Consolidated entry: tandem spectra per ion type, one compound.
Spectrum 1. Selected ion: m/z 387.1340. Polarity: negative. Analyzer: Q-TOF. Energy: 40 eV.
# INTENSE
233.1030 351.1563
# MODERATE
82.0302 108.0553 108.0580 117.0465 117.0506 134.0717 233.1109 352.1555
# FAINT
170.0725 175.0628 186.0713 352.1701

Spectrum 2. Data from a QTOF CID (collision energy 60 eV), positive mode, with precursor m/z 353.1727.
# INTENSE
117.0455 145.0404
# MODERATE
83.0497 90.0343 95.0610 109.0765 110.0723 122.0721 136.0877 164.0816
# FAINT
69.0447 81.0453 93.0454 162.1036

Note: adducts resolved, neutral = 352.1646 from 387.1340 as [M+Cl]-; 352.1654 from 353.1727 as [M+H]+.
1. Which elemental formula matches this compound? C18H20N6O2
2. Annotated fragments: from the [M+Cl]- precursor, 351.1563 C18H19N6O2-; 233.1030 C11H13N4O2-; 134.0717 C7H8N3-; 117.0465 C7H5N2-; 108.0553 C5H6N3-
3. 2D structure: n1cc2cc(C(=O)NC3CCOCC3Nc3ccnc(C)n3)ccn2c1
